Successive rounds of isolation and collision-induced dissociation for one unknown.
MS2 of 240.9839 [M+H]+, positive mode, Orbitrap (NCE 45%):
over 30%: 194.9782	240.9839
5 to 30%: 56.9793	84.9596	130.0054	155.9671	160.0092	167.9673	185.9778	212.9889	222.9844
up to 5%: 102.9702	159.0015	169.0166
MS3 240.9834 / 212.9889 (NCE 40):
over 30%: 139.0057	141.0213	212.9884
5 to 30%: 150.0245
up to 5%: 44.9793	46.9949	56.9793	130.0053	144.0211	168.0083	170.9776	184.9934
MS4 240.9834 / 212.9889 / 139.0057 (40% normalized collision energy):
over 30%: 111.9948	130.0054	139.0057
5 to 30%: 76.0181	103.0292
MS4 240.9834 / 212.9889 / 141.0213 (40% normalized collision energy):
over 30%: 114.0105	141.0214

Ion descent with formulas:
C9H6ClN2O2S+, minus CO gives C8H6ClN2OS+
formula: C9H5ClN2O2S
smiles: O=C(O)c1csc(-c2ncccc2Cl)n1
name: 2-(3-chloropyridin-2-yl)-1,3-thiazole-4-carboxylic acid
